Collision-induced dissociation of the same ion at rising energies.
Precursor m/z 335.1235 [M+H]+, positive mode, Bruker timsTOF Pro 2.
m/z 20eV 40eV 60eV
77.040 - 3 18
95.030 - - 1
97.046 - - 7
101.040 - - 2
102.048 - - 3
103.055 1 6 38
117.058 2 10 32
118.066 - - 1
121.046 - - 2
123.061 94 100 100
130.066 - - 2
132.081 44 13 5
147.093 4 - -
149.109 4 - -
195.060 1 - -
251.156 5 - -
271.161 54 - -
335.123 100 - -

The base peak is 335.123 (C17H20FN2O2S+) when the collision energy is low and 123.061 (C8H8F+) when it is high.
Peak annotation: 123.061 C8H8F+
Proposed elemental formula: C17H19FN2O2S
Assigned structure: Cc1ccc(CS(=O)(=O)NCC2(c3ccccn3)CC2)c(F)c1
